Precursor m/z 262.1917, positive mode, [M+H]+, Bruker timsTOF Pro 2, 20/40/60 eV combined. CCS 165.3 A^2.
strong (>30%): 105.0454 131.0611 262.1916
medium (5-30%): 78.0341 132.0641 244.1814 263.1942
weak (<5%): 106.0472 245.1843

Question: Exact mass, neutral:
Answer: 261.1841
Question: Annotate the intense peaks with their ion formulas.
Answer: 244.1814 C15H22N3+, 131.0611 C8H7N2+
Question: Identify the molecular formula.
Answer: C15H23N3O
Question: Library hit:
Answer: 1-[({imidazo[1,2-a]pyridin-2-yl}methyl)amino]-4,4-dimethylpentan-2-ol
Question: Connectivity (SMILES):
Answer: CC(C)(C)CC(O)CNCc1cn2ccccc2n1
